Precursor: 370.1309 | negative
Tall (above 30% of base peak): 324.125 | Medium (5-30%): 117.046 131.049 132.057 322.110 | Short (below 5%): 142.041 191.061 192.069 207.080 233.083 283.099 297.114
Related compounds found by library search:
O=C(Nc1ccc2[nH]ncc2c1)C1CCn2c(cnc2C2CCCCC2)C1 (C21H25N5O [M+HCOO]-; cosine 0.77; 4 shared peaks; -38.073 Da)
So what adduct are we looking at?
[M+HCOO]-
Monoisotopic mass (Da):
325.1327
Formula:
C20H15N5
Major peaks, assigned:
324.125 C20H14N5-, 207.080 C13H9N3-, 192.069 C13H8N2-, 191.061 C13H7N2-, 132.057 C7H6N3-, 131.049 C7H5N3-, 117.046 C7H5N2-
Give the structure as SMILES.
c1cc(Nc2nc3ccccc3[nH]2)cc(-c2nc3ccccc3[nH]2)c1
Instrument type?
Orbitrap ID-X, MSn scans merged into one pseudo-MS2
Energy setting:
NCE 15/20/40/60 merged
